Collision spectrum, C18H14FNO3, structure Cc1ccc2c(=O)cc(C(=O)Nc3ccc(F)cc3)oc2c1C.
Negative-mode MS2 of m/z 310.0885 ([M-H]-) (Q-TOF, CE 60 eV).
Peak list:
low [up to 5%]: 119.0504 131.0500
mid [5 to 30%]: 130.0430 144.0593 145.0660 158.0369 171.0457
high [over 30%]: 129.0711 172.0527 173.0607
CCS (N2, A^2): 174.1
